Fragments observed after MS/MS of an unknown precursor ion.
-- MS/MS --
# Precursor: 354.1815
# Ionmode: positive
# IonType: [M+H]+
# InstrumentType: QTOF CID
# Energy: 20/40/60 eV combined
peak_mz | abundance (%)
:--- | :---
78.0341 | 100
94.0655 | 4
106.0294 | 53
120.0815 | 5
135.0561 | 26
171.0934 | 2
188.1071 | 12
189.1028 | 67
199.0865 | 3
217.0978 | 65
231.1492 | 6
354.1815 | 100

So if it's [M+H]+, the molecule itself is 354.1815 - 1.0073 = 353.1742 Da.
Accurate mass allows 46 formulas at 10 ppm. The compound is C20H23N3O3 (+0.8 ppm, 11 rings plus double bonds).
Interpreting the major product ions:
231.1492 C14H19N2O+, loss of C6H5NO2
217.0978 C12H13N2O2+, loss of C8H11NO
189.1028 C11H13N2O+, loss of C9H11NO2
188.1071 C12H14NO+, loss of C8H10N2O2
135.0561 C7H7N2O+, loss of C13H17NO2
120.0815 C8H10N+, loss of C12H14N2O3
106.0294 C6H4NO+, loss of C14H20N2O2
94.0655 C6H8N+, loss of C14H16N2O3
78.0341 C5H4N+, loss of C15H20N2O3
Annotated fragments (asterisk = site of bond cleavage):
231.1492 *CCc1ccc(NC(=O)C2CCN(*)CC2)cc1
217.0978 *C(=O)C1CCN(C(=O)c2ccccn2)CC1
189.1028 *C1CCN(C(=O)c2ccccn2)CC1
120.0815 *CCc1ccc(N*)cc1
Record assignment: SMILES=c1cccc(C(=O)N2CCC(C(=O)Nc3ccc(CCO)cc3)CC2)n1; formula=C20H23N3O3
